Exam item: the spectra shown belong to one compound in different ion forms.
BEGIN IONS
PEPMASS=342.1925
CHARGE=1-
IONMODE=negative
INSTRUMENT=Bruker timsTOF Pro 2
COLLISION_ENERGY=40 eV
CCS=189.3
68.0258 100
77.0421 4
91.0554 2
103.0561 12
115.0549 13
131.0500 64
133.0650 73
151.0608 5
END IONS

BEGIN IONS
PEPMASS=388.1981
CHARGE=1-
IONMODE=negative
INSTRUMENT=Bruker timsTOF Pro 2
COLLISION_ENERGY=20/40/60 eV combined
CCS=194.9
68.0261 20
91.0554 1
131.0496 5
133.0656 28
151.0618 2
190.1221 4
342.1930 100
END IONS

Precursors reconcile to 343.1998 from 342.1925 as [M-H]-; 343.1999 from 388.1981 as [M+HCOO]-.
From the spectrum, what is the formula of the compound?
C18H25N5O2
Key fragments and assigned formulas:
from the [M-H]- precursor, 133.0650 C9H9O-, 131.0500 C9H7O-, 115.0549 C9H7-, 103.0561 C8H7-, 68.0258 C2H2N3-
So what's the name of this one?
2-(2-phenylethyl)-N-[1-(1H-1,2,4-triazol-1-yl)propan-2-yl]morpholine-4-carboxamide
Enter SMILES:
CC(Cn1cncn1)NC(=O)N1CCOC(CCc2ccccc2)C1
